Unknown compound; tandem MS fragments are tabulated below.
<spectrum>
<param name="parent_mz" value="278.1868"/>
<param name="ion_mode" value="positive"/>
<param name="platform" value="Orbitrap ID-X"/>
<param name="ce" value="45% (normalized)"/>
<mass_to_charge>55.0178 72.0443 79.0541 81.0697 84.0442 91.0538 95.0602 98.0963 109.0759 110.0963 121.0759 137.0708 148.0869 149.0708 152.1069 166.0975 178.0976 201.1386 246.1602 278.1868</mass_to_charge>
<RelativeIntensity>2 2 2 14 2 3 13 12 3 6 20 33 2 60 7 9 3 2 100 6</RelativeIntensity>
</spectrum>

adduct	[M+H]+
neutral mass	277.1790
precursor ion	C15H24N3O2+
fragments	246.1602 C14H20N3O+, 149.0708 C8H9N2O+, 137.0708 C7H9N2O+
neutral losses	CH4O (methanol) to 246.1602
formula	C15H23N3O2
rdbe	6
groups	amide, methoxy, imidazole
smiles	COC1(CNC(=O)C2CCc3nccn3C2)CCCC1
